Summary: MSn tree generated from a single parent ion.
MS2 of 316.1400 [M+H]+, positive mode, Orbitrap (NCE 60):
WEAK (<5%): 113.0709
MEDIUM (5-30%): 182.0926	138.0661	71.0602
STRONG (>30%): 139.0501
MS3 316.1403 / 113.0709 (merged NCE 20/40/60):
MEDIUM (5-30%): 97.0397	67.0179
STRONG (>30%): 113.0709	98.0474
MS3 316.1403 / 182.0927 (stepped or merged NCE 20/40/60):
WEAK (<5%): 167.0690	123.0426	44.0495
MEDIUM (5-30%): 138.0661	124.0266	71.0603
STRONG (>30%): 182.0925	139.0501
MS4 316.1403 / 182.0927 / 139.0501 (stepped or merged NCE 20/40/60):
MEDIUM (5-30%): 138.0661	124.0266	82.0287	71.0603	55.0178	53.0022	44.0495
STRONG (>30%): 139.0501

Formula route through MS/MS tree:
C15H18N5O3+, minus C10H9N3O2 gives C5H9N2O+
C15H18N5O3+, minus C7H6N2O gives C8H12N3O2+, minus C2H5N gives C6H7N2O2+
Neutral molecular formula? C15H17N5O3. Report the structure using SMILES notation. COc1nn(C)cc1C(=O)NCCn1cc(-c2ccco2)cn1.
